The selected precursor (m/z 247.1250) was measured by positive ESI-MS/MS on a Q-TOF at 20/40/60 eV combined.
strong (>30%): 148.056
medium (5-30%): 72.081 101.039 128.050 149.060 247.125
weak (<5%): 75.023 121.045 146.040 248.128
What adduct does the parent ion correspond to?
[M+H]+
Give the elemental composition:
C14H15FN2O
Anyone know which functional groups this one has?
amide; benzene ring; indole; aryl fluoride
What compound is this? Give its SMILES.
c1(CC(=O)N2CC(C)C2)c[nH]c2cc(F)ccc12
